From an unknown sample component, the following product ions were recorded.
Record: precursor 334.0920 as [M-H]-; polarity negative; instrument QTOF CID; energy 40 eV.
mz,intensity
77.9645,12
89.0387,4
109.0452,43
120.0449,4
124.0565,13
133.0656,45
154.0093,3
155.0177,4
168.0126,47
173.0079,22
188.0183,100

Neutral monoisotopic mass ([M-H]-): 334.0920 + 1.0073 = 335.0993 Da
Q: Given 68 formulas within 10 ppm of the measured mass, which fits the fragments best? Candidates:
C17H18FNO3S +0.4 ppm, 100%
C11H19FN5O2PS +3.5 ppm, 100%
C10H15F2N7O2S +5.0 ppm, 100%
Coverage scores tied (C17H18FNO3S, C10H15F2N7O2S); formula set to C17H18FNO3S (+0.4 ppm, RDBE 9).
Annotated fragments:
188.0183 C7H7FNO2S-, loss of C10H10O
173.0079 C7H6FO2S-, loss of C10H11NO
168.0126 C7H6NO2S-, loss of C10H11FO
155.0177 C7H7O2S-, loss of C10H10FNO
133.0656 C9H9O-, loss of C8H8FNO2S
109.0452 C7H6F-, loss of C10H11NO3S
89.0387 C7H5-, loss of C10H12FNO3S
77.9645 NO2S-, loss of C17H17FO
Fragment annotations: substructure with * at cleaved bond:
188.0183 *NS(=O)(=O)c1ccc(C)cc1F
173.0079 *S(=O)(=O)c1ccc(C)cc1F
168.0126 *NS(=O)(=O)c1ccc(C)cc1*
155.0177 *c1cc(C)ccc1S(*)(=O)=O
Spectrum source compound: Cc1ccc(S(=O)(=O)NCC2CCOc3ccccc32)c(F)c1, C17H18FNO3S.
